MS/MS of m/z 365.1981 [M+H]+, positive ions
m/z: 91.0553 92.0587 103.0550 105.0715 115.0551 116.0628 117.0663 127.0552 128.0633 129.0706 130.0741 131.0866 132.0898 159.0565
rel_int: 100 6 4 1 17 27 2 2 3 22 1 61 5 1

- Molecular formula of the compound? C21H24N4O2
- How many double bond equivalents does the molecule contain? 12
- Assigned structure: Cc1ccccc1C1(C(=O)N2CCN(c3ncccc3C(N)=O)CC2)CC1
- Known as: 2-{4-[1-(2-methylphenyl)cyclopropanecarbonyl]piperazin-1-yl}pyridine-3-carboxamide
- Instrument: Bruker timsTOF Pro 2
- Collision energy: 60 eV
- Collision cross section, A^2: 188.3
